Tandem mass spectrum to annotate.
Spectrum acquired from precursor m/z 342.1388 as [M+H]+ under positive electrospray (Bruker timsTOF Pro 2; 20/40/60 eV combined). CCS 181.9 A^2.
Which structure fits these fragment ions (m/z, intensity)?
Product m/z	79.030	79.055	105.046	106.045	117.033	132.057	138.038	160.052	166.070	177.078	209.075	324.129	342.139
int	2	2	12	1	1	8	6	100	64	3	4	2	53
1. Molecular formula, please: C17H19N5OS
2. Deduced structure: C(=O)(NCCc1nc2c(s1)CCCC2)c1c(C)nn2cccnc12
